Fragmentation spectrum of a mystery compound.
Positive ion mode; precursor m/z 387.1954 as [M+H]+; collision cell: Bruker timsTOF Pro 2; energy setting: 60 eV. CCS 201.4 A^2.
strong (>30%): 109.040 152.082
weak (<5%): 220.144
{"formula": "C21H27ClN4O", "groups": "amide; tertiary amine; benzene ring; pyrazole; aryl chloride", "smiles": "Cc1c(C(=O)NCCN2CCc3c(Cl)cccc3C2)cnn1C1CCCC1", "name": "N-[2-(5-chloro-1,2,3,4-tetrahydroisoquinolin-2-yl)ethyl]-1-cyclopentyl-5-methyl-1H-pyrazole-4-carboxamide"}
